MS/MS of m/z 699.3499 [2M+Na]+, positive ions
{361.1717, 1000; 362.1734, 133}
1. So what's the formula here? C18H24F2N2O2
2. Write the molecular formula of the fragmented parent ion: C36H48F4N4NaO4+
3. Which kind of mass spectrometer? Bruker timsTOF Pro 2
4. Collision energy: 40 eV
5. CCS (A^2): 253.0
